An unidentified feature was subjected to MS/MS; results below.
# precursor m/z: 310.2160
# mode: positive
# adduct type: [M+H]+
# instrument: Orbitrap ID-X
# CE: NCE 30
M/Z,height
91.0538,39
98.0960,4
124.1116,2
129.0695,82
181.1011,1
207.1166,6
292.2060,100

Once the [M+H]+ adduct is accounted for, M = 310.2160 - 1.0073 = 309.2087 Da.
Formula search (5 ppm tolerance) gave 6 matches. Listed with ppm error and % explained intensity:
C11H25F2N7O -0.5 ppm, 83%
C21H27NO -1.7 ppm, 100%
C14H24FN7 +3.2 ppm, 57%
Most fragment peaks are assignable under C21H27NO, so it is kept (-1.7 ppm, RDBE 9).
Fragments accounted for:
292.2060 C21H26N+, loss of water (H2O)
207.1166 C16H15+, loss of C5H13NO
129.0695 C10H9+, loss of C11H19NO
98.0960 C6H12N+, loss of C15H16O
91.0538 C7H7+, loss of C14H21NO
Which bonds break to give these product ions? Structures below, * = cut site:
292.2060 *C(CCCN1CCCCC1)(c1ccccc1)c1ccccc1
207.1166 *CCCC(*)(c1ccccc1)c1ccccc1
98.0960 *CN1CCCCC1
So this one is Diphenidol, C21H27NO, with SMILES OC(CCCN1CCCCC1)(c1ccccc1)c1ccccc1.
What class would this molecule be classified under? Benzenoids > Benzene and substituted derivatives > Diphenylmethanes
